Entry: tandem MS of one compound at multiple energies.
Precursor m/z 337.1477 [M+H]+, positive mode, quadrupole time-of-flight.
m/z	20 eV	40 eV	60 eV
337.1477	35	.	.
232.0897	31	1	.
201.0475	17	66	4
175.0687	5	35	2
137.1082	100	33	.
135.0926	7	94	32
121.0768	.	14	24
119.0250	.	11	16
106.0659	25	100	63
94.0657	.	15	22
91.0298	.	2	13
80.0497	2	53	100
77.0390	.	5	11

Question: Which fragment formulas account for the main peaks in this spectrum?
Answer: 232.0897 C9H12F2N3O2+, 201.0475 C8H7F2N2O2+, 175.0687 C7H9F2N2O+, 94.0657 C6H8N+, 80.0497 C5H6N+, 77.0390 C6H5+
Question: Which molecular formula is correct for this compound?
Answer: C16H18F2N4O2
Question: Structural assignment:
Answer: CC(c1ccncc1)N(C)C(=O)Nc1cccc(OCC(F)F)n1
